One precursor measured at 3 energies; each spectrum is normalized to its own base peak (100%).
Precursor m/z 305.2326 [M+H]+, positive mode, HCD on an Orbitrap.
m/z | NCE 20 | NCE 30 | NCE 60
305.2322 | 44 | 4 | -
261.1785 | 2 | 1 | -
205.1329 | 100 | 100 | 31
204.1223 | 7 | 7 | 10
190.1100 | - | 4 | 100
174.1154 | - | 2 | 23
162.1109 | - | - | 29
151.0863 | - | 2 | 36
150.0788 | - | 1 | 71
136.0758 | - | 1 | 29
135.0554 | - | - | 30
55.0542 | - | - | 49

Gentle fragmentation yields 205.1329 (C12H17N2O+) as the main ion, while stronger fragmentation makes 190.1100 (C11H14N2O+) the main ion.
For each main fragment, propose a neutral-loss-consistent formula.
205.1329 C12H17N2O+; 190.1100 C11H14N2O+; 174.1154 C11H14N2+; 151.0863 C8H11N2O+; 150.0788 C8H10N2O+; 136.0758 C8H10NO+; 135.0554 C7H7N2O+; 55.0542 C4H7+
Which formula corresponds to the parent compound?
C17H28N4O
Give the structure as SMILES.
c1cc(N2CCC(N3CCN(C)CC3)CC2)cc(OC)c1N
